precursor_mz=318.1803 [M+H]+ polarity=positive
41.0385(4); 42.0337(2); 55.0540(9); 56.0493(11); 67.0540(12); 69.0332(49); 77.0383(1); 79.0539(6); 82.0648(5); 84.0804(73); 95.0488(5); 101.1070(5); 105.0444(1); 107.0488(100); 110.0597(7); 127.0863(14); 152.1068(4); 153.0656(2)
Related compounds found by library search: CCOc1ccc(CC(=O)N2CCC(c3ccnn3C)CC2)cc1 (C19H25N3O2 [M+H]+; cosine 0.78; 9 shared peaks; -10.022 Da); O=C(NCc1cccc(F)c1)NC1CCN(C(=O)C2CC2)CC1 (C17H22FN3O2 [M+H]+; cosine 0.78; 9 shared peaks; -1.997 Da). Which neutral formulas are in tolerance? C11H24N7O2P (+0.4 ppm), C17H23N3O3 (-2.9 ppm), C8H25FN7O3P (-3.2 ppm), C9H25ClFN7O2 (-3.8 ppm); 12 CHNOPSFCl formulas within 5 ppm. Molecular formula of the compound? C17H23N3O3. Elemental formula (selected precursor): C17H24N3O3+. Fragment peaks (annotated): 107.0488 C7H7O+; 84.0804 C5H10N+; 69.0332 C4H5O+. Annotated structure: O=C(NCc1cccc(O)c1)NC1CCN(C(=O)C2CC2)CC1. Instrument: Orbitrap ID-X. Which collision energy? 60% (normalized).
